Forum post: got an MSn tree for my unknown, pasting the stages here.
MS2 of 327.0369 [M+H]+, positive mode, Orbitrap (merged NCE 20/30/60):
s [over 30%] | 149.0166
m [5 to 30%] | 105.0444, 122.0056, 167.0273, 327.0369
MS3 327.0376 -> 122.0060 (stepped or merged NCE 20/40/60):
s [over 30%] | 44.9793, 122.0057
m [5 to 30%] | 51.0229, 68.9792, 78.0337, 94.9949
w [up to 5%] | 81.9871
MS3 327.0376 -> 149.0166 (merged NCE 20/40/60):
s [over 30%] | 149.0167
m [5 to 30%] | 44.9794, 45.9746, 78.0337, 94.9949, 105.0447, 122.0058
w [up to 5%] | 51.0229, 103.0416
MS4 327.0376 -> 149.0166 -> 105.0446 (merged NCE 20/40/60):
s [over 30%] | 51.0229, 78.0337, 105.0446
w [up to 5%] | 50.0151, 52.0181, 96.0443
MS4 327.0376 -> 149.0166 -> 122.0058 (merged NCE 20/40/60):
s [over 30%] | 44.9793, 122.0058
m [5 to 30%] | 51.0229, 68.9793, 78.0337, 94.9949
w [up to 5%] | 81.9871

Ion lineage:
C15H11N4OS2+ -(C8H6N2OS)-> C7H5N2S+ -(CS)-> C6H5N2+
C15H11N4OS2+ -(C8H6N2OS)-> C7H5N2S+ -(CHN)-> C6H4NS+
{"formula": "C15H10N4OS2", "smiles": "O=c1nc(SCc2cccc3nsnc23)[nH]c2ccccc12"}
